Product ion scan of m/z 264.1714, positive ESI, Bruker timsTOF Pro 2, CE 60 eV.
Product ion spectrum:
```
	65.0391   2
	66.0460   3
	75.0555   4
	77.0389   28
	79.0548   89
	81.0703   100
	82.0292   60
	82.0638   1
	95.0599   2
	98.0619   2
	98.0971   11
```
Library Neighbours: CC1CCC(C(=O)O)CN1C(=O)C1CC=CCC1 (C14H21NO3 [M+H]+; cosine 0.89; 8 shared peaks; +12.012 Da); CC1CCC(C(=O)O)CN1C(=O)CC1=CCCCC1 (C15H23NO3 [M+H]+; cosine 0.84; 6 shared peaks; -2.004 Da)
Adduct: [M+H]+
Formula: C14H21N3O2
Precursor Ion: C14H22N3O2+
Fragments: 98.0971 C6H12N+; 82.0292 C4H4NO+; 81.0703 C6H9+; 79.0548 C6H7+; 77.0389 C6H5+; 75.0555 C2H7N2O+; 66.0460 C5H6+
Groups: urea
Smiles: CCc1nocc1CN(C)C(=O)NC1CC2CC2C1
